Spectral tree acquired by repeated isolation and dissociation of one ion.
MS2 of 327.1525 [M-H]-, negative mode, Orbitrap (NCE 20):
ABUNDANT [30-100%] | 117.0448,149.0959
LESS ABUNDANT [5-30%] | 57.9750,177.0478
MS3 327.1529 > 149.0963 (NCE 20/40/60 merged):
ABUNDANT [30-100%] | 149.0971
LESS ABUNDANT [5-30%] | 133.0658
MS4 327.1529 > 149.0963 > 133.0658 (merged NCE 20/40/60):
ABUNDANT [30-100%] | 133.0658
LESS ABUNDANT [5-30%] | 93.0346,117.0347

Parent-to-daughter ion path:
C19H23N2OS- -(C9H10N2S)-> C10H13O- -(CH4)-> C9H9O-
- What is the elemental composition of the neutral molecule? C19H24N2OS
- SMILES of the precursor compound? CC(C)(C)c1ccc(OCCNC(=S)Nc2ccccc2)cc1
